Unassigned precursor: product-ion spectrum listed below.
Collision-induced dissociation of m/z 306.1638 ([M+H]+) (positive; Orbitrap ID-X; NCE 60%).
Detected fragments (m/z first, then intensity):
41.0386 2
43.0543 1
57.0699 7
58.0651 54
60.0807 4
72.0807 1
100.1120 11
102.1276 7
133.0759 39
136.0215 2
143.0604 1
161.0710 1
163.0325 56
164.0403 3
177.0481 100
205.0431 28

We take [M+H]+, so the intact neutral weighs 306.1638 - 1.0073 = 305.1565 Da.
11 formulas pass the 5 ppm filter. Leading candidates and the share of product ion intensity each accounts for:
C10H22F3N3O4 +0.9 ppm, 85%
C16H23N3OS +1.1 ppm, 100%
C15H25ClFNO2 +2.4 ppm, 86%
C11H18F3N7 -3.5 ppm, 40%
m/z 133.0759 unexplained by C15H25ClFNO2; explained by C16H23N3OS as C8H9N2+.
C16H23N3OS accounts for the largest share of fragment intensity and is selected (+1.1 ppm, RDBE 7).
Fragments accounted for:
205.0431 C10H9N2OS+, loss of C6H15N
177.0481 C9H9N2S+, loss of C7H15NO
163.0325 C8H7N2S+, loss of C8H17NO
133.0759 C8H9N2+, loss of C8H15NOS
102.1276 C6H16N+, loss of C10H8N2OS
100.1120 C6H14N+, loss of C10H10N2OS
58.0651 C3H8N+, loss of C13H16N2OS
Pieces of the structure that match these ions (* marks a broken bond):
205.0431 *C(=O)CSc1nc2ccc(C)cc2[nH]1
177.0481 *CSc1nc2ccc(C)cc2[nH]1
163.0325 *Sc1nc2ccc(C)cc2[nH]1
133.0759 *c1nc2ccc(C)cc2[nH]1
Confirmed: Cc1ccc2nc(SCC(=O)N(C(C)C)C(C)C)[nH]c2c1 (C16H23N3OS).
